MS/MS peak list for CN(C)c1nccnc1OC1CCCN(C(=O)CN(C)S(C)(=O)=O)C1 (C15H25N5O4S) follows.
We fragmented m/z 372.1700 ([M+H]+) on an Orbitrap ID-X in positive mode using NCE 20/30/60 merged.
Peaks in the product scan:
mz,intensity,formula
44.0493,33,C2H6N+
67.0538,8,C5H7+
84.0803,50,C5H10N+
112.0752,23,C6H10NO+
122.0266,100,C3H8NO2S+
125.0579,9,C5H7N3O+
140.0814,27,C6H10N3O+
153.1017,15,C8H13N2O+
154.1096,11,
155.1176,7,C8H15N2O+
162.0580,16,
167.0482,7,C4H11N2O3S+
179.0483,21,C5H11N2O3S+
190.0530,18,C7H12NO3S+
205.1001,4,C8H17N2O2S+
233.0952,100,C9H17N2O3S+
372.1697,28,C15H26N5O4S+
